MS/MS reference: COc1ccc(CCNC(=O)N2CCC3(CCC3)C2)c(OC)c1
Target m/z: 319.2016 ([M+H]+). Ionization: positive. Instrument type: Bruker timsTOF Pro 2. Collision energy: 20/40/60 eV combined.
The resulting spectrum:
319.202 = 1.000 "C18H27N2O3+"
165.092 = 0.936 "C10H13O2+"
95.087 = 0.508 "C7H11+"
112.113 = 0.310 "C7H14N+"
138.092 = 0.255 "C8H12NO+"
93.071 = 0.117 "C7H9+"
105.071 = 0.114 "C8H9+"
81.071 = 0.084 "C6H9+"
77.040 = 0.083 "C6H5+"
79.055 = 0.080 "C6H7+"
109.066 = 0.076 "C7H9O+"
103.055 = 0.068 "C8H7+"
Ion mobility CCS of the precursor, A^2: 179.1
